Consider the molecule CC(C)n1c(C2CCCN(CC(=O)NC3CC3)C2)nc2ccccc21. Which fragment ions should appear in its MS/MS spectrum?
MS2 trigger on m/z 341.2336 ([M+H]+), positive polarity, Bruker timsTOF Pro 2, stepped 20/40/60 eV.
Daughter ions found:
70.065=5;96.081=5;132.068=2;141.103=2;145.076=54;171.092=17;173.107=6;185.107=4;187.123=20;213.135=13;214.134=22;256.181=21;299.186=2;341.234=100
